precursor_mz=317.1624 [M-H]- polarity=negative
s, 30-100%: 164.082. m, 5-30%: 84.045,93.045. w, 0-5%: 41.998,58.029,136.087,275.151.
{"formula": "C16H22N4O3", "groups": "amide; pyridine; piperidine", "smiles": "CC(=O)N1CCCC(C(=O)Nc2cc(C(=O)N(C)C)ccn2)C1", "instrument": "Orbitrap ID-X", "collision_energy": "NCE 60"}
